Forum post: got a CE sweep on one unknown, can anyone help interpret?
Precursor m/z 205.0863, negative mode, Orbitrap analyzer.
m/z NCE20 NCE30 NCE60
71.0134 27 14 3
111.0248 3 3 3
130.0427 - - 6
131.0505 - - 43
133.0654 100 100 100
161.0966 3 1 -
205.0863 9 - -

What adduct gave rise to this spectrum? [M-H]-. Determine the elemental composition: C12H14O3. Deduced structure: c1c(OC(C)C(=O)O)ccc2c1CCC2.
